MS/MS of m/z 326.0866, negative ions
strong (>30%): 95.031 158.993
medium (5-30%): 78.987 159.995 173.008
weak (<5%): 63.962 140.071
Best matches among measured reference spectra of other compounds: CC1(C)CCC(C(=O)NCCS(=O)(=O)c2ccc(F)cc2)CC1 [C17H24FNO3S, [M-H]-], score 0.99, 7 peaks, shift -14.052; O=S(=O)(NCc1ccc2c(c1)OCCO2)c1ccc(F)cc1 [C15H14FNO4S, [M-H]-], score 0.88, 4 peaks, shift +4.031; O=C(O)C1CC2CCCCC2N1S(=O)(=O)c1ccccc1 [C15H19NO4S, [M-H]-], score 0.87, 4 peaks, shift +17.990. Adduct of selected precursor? [M-H]-. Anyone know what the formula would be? C15H18FNO4S. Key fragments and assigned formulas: 173.008 C7H6FO2S-, 158.993 C6H4FO2S-, 95.031 C6H4F-. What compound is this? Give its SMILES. O=C(NCCS(=O)(=O)c1ccc(F)cc1)C1CC12CCOC2. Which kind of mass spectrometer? Bruker timsTOF Pro 2. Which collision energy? 20/40/60 eV combined. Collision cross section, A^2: 171.7.
